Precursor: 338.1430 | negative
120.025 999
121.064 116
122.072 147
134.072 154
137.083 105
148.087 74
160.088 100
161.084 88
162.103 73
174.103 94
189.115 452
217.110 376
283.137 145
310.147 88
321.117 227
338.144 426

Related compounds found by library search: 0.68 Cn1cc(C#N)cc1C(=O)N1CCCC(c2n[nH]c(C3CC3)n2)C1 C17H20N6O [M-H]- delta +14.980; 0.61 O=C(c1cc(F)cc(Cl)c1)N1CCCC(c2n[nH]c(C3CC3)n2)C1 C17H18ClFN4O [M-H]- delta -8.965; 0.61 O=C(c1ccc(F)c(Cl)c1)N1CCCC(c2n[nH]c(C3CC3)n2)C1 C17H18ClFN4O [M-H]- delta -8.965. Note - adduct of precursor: [M-H]-. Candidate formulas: C18H18FN5O (+2.2 ppm), C14H23F2NO6 (+2.7 ppm), C10H22F5N5S (-3.9 ppm); 42 CHNOPSFCl formulas within 10 ppm. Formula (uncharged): C18H18FN5O. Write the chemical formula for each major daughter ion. 217.110 C11H13N4O-, 189.115 C10H13N4-, 120.025 C7H3FN-. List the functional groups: amide; nitrile; benzene ring; piperidine; aryl fluoride. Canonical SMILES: N#Cc1c(F)cccc1C(=O)N1CCCC(c2n[nH]c(C3CC3)n2)C1. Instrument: Bruker timsTOF Pro 2. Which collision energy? 40 eV. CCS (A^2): 177.2.
